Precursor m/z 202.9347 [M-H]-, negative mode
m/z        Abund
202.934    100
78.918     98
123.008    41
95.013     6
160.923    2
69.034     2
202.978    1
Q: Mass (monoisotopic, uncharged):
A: 203.9422
Q: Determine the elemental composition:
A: C6H5BrO3
Q: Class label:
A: Benzenoids > Phenols
Q: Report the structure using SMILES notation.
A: Oc1cc(O)c(Br)c(O)c1
Q: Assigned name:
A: 2-bromobenzene-1,3,5-triol
Q: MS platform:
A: Orbitrap ID-X
Q: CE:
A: NCE 20
